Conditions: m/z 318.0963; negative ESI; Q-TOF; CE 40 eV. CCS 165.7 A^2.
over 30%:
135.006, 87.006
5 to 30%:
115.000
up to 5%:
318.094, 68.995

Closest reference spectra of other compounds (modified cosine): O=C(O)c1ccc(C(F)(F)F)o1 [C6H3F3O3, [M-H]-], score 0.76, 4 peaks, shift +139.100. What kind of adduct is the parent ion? [M-H]-. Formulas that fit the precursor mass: C14H16F3NO4 (+1.4 ppm), C9H20ClF2N5OS (-2.9 ppm), C13H14FN7S (+6.4 ppm); 59 CHNOPSFCl formulas within 10 ppm. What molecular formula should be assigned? C14H16F3NO4. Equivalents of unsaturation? 6. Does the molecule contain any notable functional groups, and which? amide; alcohol; furan; trifluoromethyl. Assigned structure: c1coc(C(F)(F)F)c1C(=O)NC1CC(O)C12CCOCC2. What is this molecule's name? N-[(1R,3R)-3-hydroxy-7-oxaspiro[3.5]nonan-1-yl]-2-(trifluoromethyl)furan-3-carboxamide.
